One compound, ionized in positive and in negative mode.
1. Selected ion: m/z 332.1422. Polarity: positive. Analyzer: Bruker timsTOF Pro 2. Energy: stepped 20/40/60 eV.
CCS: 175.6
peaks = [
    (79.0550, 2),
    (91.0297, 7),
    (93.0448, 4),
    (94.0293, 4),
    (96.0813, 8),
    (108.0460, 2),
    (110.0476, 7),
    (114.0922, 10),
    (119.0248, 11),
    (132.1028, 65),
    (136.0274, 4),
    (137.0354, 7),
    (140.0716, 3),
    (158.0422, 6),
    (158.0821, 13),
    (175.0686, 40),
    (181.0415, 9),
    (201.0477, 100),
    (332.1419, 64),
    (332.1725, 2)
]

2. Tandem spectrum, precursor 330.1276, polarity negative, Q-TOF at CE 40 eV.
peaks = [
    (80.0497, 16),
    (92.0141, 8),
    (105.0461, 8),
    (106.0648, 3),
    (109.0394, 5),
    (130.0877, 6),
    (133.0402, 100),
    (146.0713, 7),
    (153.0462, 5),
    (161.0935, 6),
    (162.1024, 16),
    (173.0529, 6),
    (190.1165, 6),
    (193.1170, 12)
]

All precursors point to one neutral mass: 331.1349 from 332.1422 as [M+H]+, 331.1349 from 330.1276 as [M-H]-.
What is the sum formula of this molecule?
C14H19F2N3O4
Peak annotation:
from the [M-H]- precursor, 162.1024 C9H12N3-, 133.0402 C7H5N2O-, 105.0461 C6H5N2-, 92.0141 C5H2NO-, 80.0497 C5H6N-
Suggested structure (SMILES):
O=C(Nc1cccc(OCC(F)F)n1)N1CC(CO)CC1CO
Exam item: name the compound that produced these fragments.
N-[6-(2,2-difluoroethoxy)pyridin-2-yl]-2,4-bis(hydroxymethyl)pyrrolidine-1-carboxamide
